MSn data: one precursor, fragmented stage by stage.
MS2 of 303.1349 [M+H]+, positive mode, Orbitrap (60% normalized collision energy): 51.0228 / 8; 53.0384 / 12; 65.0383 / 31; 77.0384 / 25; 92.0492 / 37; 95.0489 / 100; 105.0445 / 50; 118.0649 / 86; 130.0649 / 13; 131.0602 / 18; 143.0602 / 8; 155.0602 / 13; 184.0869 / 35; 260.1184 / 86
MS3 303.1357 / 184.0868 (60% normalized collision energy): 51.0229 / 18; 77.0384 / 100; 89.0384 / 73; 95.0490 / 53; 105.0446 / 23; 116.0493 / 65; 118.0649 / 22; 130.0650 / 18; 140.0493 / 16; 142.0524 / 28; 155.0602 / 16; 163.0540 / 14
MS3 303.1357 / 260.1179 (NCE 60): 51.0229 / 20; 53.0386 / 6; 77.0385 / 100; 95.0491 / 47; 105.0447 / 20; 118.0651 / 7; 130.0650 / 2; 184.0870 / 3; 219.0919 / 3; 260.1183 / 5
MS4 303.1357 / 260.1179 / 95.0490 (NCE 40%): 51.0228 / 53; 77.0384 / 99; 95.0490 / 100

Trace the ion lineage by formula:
C17H15N6+, minus HN3 gives C17H14N3+
What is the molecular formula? C17H14N6. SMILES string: Cc1c(-c2nnnn2-c2ccccc2)cnn1-c1ccccc1.
